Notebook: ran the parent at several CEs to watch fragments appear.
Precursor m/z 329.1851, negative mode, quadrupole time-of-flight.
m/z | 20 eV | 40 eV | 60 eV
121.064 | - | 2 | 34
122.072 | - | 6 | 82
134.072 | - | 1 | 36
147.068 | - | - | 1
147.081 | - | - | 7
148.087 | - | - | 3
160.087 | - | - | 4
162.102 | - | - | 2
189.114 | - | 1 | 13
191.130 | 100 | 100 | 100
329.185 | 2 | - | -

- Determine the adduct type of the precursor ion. [M-H]-
- Best-fit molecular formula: C15H22N8O
- Structure, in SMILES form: Cn1cnc(CNC(=O)N2CCCC(c3n[nH]c(C4CC4)n3)C2)n1
- Annotated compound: 3-(5-cyclopropyl-1H-1,2,4-triazol-3-yl)-N-[(1-methyl-1H-1,2,4-triazol-3-yl)methyl]piperidine-1-carboxamide
